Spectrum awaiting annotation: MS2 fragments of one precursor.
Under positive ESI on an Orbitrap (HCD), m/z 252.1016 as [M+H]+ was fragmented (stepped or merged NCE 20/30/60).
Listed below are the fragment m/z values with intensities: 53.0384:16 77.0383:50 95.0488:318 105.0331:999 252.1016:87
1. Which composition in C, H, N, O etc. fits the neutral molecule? C16H13NO2
2. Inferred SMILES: COc1ccc2[nH]c(C(=O)c3ccccc3)cc2c1
